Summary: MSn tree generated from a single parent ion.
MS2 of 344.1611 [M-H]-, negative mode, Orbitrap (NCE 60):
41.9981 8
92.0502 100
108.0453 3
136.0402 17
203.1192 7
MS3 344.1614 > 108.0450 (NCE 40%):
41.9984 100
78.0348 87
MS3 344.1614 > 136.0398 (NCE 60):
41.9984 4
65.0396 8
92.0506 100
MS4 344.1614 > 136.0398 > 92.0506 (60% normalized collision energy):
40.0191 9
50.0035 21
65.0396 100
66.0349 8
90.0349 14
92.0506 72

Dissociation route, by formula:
C18H22N3O4- -(C12H16N2O3)-> C6H6NO-
C18H22N3O4- -(C11H16N2O2)-> C7H6NO2- -(CO2)-> C6H6N-
FORMULA	C18H23N3O4
SMILES	O=C(O)c1ccc(NC(=O)C2CCN(C(=O)N3CCCC3)CC2)cc1
